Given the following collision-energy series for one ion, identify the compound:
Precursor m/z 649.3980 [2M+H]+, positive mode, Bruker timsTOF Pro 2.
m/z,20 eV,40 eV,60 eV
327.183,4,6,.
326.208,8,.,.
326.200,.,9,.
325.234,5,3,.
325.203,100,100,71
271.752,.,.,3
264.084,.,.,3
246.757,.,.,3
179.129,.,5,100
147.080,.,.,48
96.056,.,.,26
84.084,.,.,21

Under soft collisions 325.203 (C19H25N4O+) leads; under hard collisions 179.129 (C9H15N4+) leads.
{"fragments": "325.203 C19H25N4O+, 179.129 C9H15N4+, 147.080 C10H11O+, 96.056 C4H6N3+", "formula": "C19H24N4O", "smiles": "c1cccc(CCCC(=O)N2CCC(Nc3cccnn3)CC2)c1"}
